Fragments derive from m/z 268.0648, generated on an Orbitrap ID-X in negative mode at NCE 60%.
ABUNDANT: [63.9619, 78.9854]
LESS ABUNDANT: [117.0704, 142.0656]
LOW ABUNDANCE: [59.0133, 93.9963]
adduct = [M-H]-
formula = C12H15NO4S
smiles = CS(=O)(=O)N1CCc2ccccc2C1CC(=O)O
name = 2-(2-methanesulfonyl-1,2,3,4-tetrahydroisoquinolin-1-yl)acetic acid
